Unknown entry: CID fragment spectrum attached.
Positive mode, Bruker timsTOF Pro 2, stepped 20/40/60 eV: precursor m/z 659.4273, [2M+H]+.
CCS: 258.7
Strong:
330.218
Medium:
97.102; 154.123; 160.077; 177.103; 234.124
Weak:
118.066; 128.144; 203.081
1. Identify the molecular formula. C19H27N3O2
2. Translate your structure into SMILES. CN(C(=O)NCC1CC(=O)Nc2ccccc21)C1CCCCCC1
3. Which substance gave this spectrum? 1-cycloheptyl-1-methyl-3-[(2-oxo-1,2,3,4-tetrahydroquinolin-4-yl)methyl]urea
